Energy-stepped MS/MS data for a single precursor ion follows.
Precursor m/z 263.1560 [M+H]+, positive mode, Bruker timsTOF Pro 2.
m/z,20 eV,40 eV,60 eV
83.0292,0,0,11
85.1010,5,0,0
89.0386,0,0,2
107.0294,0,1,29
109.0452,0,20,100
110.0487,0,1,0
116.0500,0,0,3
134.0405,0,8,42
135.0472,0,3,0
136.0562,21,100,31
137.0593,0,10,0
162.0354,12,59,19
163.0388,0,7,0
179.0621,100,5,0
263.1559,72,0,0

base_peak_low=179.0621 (C9H8FN2O+); base_peak_high=109.0452 (C7H6F+)
Fragments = 179.0621 C9H8FN2O+; 162.0354 C9H5FNO+; 136.0562 C8H7FN+; 134.0405 C8H5FN+; 109.0452 C7H6F+
Formula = C15H19FN2O
Smiles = CC(NC(=O)c1c[nH]c2cc(F)ccc12)C(C)(C)C
